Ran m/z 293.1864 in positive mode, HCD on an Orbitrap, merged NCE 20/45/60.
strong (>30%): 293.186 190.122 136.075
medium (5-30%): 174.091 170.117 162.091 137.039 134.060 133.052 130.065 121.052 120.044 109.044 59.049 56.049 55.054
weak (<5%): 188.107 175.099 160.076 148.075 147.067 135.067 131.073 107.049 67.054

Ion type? [M+H]+. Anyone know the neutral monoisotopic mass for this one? 292.1787. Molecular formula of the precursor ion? C16H25N2O3+. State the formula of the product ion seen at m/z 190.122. C12H16NO+. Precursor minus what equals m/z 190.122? C4H9NO2. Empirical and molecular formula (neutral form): C16H24N2O3. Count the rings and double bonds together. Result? 6. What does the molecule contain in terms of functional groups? amide; methoxy; aniline nitrogen; benzene ring; piperidine. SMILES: COc1ccccc1N1CCC(NC(=O)C(C)OC)CC1.
